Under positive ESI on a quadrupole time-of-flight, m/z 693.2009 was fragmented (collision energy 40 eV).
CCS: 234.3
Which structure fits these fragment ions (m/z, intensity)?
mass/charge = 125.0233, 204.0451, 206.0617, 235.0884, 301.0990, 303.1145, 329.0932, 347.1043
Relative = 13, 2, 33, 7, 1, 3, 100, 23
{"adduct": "[2M+H]+", "formula": "C17H15FN2O5", "smiles": "O=C(O)c1ccc(CNC(=O)c2cc(N3CCCC3=O)ccc2F)o1", "name": "5-({[2-fluoro-5-(2-oxopyrrolidin-1-yl)phenyl]formamido}methyl)furan-2-carboxylic acid"}
